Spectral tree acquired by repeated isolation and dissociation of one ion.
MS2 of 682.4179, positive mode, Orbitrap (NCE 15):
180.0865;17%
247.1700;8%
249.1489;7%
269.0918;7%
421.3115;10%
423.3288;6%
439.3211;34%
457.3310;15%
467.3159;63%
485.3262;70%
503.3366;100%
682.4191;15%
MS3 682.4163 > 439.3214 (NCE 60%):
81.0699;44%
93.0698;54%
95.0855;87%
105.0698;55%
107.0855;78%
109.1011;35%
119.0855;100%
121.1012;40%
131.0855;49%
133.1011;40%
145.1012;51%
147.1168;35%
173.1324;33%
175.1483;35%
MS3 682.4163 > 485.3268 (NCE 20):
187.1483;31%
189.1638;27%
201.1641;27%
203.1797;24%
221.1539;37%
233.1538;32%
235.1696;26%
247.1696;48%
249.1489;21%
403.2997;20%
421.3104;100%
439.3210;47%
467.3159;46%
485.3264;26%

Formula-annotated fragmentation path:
C36H60NO11+ -(C7H17NO8)-> C29H43O3+
C36H60NO11+ -(C6H15NO6)-> C30H45O5+
Adduct	[M+NH4]+
Formula	C36H56O11
Class	Lipids and lipid-like molecules > Prenol lipids > Triterpenoids
Smiles	CC1(C)CCC2(C(=O)OC3OC(CO)C(O)C(O)C3O)CCC3(C)C(=CCC4C5(C)CCC(O)C(C)(C(=O)O)C5CCC43C)C2C1O
Name	Ilexhainanoside D
Reported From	Ilex hainanensis
